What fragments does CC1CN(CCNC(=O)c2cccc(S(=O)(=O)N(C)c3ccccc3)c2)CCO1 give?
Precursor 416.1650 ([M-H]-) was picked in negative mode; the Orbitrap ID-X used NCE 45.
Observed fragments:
278.1268|7, 246.1364|17 C14H18N2O2-, 196.0071|3 C8H6NO3S-
170.0274|28 C7H8NO2S-, 139.9932|8, 106.0657|100 C7H8N-
94.9804|3, 64.9698|4 HO2S-, 63.9619|5 O2S-
